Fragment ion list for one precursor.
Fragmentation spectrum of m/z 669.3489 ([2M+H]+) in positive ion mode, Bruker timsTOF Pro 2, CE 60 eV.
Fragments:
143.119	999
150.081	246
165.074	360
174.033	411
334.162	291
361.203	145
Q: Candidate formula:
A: C18H26N2O2S
Q: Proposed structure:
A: CC(=O)N1CCCN(C(=O)C(Sc2ccccc2)C(C)C)CC1
